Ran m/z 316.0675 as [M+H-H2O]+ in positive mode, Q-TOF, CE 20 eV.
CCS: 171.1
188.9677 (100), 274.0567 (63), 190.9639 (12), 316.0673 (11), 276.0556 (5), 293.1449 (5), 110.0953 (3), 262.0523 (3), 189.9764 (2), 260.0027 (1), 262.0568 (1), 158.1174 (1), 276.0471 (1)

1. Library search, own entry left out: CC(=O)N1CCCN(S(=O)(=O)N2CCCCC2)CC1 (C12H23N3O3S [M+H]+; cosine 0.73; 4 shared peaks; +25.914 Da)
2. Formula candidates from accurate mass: C11H19ClF2NO4P (-0.1 ppm), C13H19NO5S2 (+1.0 ppm), C9H13ClFN9S (+6.2 ppm), C11H22ClFNO3PS (-6.8 ppm); 79 CHNOPSFCl formulas within 10 ppm
3. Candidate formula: C13H19NO5S2
4. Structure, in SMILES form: CC(C)CN(CCC(=O)O)C(=O)c1ccc(S(C)(=O)=O)s1
5. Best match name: 3-[1-(5-methanesulfonylthiophen-2-yl)-N-(2-methylpropyl)formamido]propanoic acid
